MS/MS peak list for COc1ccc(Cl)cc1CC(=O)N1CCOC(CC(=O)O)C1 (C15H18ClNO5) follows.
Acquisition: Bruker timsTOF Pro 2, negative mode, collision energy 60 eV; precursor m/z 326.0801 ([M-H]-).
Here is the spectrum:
<peaks>
- 137.9869	53 C7H3ClO-
- 140.0026	268 C7H5ClO-
- 144.0658	86 C6H10NO3-
- 165.9824	999 C8H3ClO2-
</peaks>
